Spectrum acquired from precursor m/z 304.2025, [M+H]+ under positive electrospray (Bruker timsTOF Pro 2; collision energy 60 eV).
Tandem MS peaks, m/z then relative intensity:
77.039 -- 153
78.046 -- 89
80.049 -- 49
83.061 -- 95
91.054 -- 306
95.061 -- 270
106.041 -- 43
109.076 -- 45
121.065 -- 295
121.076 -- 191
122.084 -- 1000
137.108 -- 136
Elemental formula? C17H25N3O2
Name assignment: [(3-tert-butyl-1H-pyrazol-4-yl)methyl][(2,5-dimethoxyphenyl)methyl]amine
Structure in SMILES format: COc1ccc(OC)c(CNCc2c[nH]nc2C(C)(C)C)c1
